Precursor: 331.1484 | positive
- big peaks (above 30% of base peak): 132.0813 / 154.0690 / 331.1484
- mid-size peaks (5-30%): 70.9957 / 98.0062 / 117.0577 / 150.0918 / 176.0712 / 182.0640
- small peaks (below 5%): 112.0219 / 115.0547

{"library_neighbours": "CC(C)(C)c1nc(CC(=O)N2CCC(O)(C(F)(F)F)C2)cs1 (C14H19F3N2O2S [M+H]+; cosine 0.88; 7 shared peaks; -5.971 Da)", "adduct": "[M+H]+", "neutral_mass": "330.1402", "formula": "C18H22N2O2S", "precursor_ion": "C18H23N2O2S+", "smiles": "CC(C)(C)c1nc(CC(=O)N2CC(CO)c3ccccc32)cs1", "instrument": "Bruker timsTOF Pro 2", "collision_energy": "20/40/60 eV combined", "ccs": "182.6"}
